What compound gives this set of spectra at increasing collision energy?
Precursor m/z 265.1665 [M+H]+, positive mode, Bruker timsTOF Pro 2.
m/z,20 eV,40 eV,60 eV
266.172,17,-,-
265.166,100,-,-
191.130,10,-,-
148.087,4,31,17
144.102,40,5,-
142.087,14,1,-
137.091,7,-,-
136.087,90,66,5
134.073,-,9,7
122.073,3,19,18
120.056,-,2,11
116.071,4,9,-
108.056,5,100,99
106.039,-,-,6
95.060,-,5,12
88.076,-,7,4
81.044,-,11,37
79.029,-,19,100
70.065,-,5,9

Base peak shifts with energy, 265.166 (C13H21N4O2+) first, then 79.029 (C4H3N2+) at the top of the ramp.
1. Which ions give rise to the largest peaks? 148.087 C8H10N3+, 144.102 C7H14NO2+, 142.087 C7H12NO2+, 136.087 C7H10N3+, 122.073 C6H8N3+, 120.056 C6H6N3+, 108.056 C5H6N3+, 95.060 C5H7N2+
2. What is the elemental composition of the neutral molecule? C13H20N4O2
3. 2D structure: CCOC(=O)CN1CCCN(c2cnccn2)CC1
